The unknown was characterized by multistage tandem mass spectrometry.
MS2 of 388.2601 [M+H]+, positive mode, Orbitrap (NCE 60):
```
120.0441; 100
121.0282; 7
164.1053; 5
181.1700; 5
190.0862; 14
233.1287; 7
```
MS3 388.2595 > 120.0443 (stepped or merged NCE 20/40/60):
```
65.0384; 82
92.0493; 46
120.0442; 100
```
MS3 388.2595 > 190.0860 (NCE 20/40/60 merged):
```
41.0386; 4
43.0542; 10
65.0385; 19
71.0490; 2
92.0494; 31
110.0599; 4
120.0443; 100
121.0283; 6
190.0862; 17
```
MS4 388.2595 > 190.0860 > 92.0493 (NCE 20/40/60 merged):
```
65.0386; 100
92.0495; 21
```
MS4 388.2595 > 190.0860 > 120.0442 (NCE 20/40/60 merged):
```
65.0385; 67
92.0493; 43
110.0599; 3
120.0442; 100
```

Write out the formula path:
C22H34N3O3+ -(C15H28N2O2)-> C7H6NO+
C22H34N3O3+ -(C11H22N2O)-> C11H12NO2+ -(C5H6O2)-> C6H6N+
C22H34N3O3+ -(C11H22N2O)-> C11H12NO2+ -(C4H6O)-> C7H6NO+
Formula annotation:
C22H33N3O3
Output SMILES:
CC(C)C(=O)Nc1ccc(C(=O)NCCNC(=O)CCC2CCCCC2)cc1
